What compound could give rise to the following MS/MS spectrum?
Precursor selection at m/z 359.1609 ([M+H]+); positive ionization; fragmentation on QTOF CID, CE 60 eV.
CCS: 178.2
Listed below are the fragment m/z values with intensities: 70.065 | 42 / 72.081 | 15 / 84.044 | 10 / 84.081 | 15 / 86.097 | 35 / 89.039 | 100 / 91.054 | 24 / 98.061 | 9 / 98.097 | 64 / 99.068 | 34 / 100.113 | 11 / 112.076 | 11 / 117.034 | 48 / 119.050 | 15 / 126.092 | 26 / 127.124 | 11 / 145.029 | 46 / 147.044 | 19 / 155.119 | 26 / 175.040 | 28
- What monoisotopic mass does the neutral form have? 358.1529
- Molecular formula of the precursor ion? C19H23N2O5+
- Assigned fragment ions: 145.029 C9H5O2+, 117.034 C8H5O+, 98.097 C6H12N+, 86.097 C5H12N+, 70.065 C4H8N+
- Annotate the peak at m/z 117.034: C8H5O+
- What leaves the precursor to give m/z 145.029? C10H18N2O3
- Which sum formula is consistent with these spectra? C19H22N2O5
- What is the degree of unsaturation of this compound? 10
- Which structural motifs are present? amide, lactam, benzene ring
- Tentative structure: CCCN1CCCN(C(=O)COc2ccc3ccc(=O)oc3c2)CC1=O
